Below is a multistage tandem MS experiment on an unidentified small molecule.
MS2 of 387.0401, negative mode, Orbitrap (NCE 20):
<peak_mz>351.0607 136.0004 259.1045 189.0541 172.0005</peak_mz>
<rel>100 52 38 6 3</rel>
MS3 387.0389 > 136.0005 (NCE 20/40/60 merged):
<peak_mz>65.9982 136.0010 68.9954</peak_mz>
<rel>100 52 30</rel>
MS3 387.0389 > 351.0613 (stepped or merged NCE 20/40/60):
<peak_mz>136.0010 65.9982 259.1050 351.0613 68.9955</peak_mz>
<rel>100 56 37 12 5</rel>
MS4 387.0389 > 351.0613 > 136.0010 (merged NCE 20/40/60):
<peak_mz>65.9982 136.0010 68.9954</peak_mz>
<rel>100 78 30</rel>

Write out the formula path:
C13H15ClF3N2O4S- -(C9H14ClNO3S)-> C4HF3NO-
C13H15ClF3N2O4S- -(ClH)-> C13H14F3N2O4S- -(C9H13NO3S)-> C4HF3NO-
Q: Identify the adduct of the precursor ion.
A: [M+Cl]-
Q: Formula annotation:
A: C13H15F3N2O4S
Q: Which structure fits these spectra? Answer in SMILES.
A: CC(C)CCNS(=O)(=O)c1ccc(-c2cc(C(F)(F)F)on2)o1
Q: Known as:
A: N-(3-METHYLBUTYL)-5-[5-(TRIFLUOROMETHYL)-1,2-OXAZOL-3-YL]FURAN-2-SULFONAMIDE
